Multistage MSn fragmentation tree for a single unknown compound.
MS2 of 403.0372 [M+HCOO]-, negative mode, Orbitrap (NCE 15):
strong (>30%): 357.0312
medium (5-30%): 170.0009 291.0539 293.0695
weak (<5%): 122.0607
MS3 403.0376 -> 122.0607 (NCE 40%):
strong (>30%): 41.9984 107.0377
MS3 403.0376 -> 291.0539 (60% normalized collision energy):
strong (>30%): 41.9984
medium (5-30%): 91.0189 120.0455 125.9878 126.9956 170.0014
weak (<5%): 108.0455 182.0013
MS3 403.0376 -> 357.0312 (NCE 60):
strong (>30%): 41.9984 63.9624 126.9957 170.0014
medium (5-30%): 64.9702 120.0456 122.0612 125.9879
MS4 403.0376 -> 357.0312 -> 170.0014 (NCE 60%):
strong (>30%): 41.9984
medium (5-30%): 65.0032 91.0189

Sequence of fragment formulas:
C15H16ClN2O7S- -(C8H8ClNO6S)-> C7H8NO-
C15H16ClN2O7S- -(CH4O4S)-> C14H12ClN2O3-
C15H16ClN2O7S- -(CH2O2)-> C14H14ClN2O5S- -(C7H9NO3S)-> C7H5ClNO2-
Q: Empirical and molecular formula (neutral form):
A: C14H15ClN2O5S
Q: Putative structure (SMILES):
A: NC(=O)C1CCS(=O)(=O)C12CN(C(=O)c1ccc(Cl)c(O)c1)C2
Q: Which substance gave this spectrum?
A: 2-(4-chloro-3-hydroxybenzoyl)-5,5-dioxo-5lambda6-thia-2-azaspiro[3.4]octane-8-carboxamide
